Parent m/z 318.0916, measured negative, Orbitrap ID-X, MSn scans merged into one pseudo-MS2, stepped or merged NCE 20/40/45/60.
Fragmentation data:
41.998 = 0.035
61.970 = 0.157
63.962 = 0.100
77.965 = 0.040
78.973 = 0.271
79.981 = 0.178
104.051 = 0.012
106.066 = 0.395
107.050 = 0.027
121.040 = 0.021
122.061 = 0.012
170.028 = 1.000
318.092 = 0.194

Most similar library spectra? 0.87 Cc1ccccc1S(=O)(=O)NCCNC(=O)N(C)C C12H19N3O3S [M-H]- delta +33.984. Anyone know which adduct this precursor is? [M-H]-. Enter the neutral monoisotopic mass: 319.0991. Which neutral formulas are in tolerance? C15H17N3O3S (-0.6 ppm), C10H24Cl2N3O2P (+1.7 ppm), C10H18ClN7OS (+2.1 ppm), C23H13NO (-2.6 ppm), C10H17F4N3O2S (+3.5 ppm); 31 CHNOPSFCl formulas within 5 ppm. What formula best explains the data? C15H17N3O3S. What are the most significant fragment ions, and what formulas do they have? 170.028 C7H8NO2S-; 79.981 H2NO2S-; 78.973 HNO2S-; 63.962 O2S-; 61.970 NOS-. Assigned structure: Cc1ccc(S(=O)(=O)NCCNC(=O)c2ccccn2)cc1. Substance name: N-(2-{[(4-methylphenyl)sulfonyl]amino}ethyl)-2-pyridinecarboxamide.
